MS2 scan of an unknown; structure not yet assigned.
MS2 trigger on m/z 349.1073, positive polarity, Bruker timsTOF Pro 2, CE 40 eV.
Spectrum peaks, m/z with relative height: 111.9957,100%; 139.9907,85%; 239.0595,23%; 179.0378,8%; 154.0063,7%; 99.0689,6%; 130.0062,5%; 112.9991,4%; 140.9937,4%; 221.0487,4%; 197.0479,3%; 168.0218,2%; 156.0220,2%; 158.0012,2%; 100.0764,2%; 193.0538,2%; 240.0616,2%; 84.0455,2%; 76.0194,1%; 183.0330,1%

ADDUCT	[M+H]+
FORMULA	C16H17ClN4O3
GROUPS	amide; pyridine; morpholine; aryl chloride
SMILES	CC1OCCN(C(=O)c2ccc(Cl)cn2)C1c1nc(C2CC2)no1
